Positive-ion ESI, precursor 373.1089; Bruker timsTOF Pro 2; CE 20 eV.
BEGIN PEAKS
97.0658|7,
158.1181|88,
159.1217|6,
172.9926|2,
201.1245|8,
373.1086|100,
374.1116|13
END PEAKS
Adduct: [M+H]+
Candidate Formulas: C12H19ClF2N4O5 (+1.1 ppm), C17H22Cl2N2O3 (+2.4 ppm), C11H19F6N2O3P (-5.7 ppm), C13H18ClFN8S (-8.5 ppm); 138 CHNOPSFCl formulas within 10 ppm
Formula: C17H22Cl2N2O3
Fragments: 201.1245 C9H17N2O3+; 158.1181 C8H16NO2+; 97.0658 C6H9O+
Name: N-[(1R)-1-(2,5-dichlorophenyl)ethyl]-1,9-dioxa-4-azaspiro[5.5]undecane-4-carboxamide
Smiles: CC(NC(=O)N1CCOC2(CCOCC2)C1)c1cc(Cl)ccc1Cl
